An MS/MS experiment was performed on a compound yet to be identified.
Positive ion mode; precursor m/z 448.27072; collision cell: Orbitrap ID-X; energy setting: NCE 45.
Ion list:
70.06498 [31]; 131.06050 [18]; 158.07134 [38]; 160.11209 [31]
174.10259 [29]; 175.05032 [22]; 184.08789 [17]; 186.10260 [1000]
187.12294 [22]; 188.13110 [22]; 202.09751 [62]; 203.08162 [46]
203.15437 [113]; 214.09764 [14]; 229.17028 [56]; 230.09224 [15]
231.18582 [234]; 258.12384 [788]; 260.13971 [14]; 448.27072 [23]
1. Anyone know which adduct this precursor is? [M+H]+
2. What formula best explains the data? C26H33N5O2
3. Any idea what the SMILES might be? CCOC(=O)c1nc(NCCCN2CCN(c3cc(C)ccc3C)CC2)c2ccccc2n1
4. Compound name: ethyl 4-({3-[4-(2,5-dimethylphenyl)piperazin-1-yl]propyl}amino)quinazoline-2-carboxylate
